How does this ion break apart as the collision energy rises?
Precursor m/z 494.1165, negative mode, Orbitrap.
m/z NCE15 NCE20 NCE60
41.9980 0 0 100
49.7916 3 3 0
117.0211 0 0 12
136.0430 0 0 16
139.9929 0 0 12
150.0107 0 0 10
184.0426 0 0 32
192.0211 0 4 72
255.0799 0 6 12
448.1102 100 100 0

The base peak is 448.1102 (C21H23ClN3O4S-) when the collision energy is low and 41.9980 (CNO-) when it is high.
Q: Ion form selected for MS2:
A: [M+HCOO]-
Q: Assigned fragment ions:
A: 448.1102 C21H23ClN3O4S-, 41.9980 CNO-
Q: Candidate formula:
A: C21H24ClN3O4S
Q: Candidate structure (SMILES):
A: N1(c2ccc(Cl)cc2)CC(NC(=O)c2ccc(S(=O)(=O)N(CC)CC)cc2)CC1=O
